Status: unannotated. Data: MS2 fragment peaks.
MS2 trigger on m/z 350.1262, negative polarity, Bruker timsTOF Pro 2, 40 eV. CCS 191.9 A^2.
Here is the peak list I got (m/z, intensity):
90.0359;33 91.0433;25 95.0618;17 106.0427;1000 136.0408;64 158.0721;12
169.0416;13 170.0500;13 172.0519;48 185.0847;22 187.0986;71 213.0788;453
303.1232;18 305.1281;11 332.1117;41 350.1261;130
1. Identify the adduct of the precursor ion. [M-H]-
2. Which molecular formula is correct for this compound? C18H17N5O3
3. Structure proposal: Cc1cc(C)n(-c2ccc(NC(=O)c3cccc([N+](=O)[O-])c3C)cn2)n1
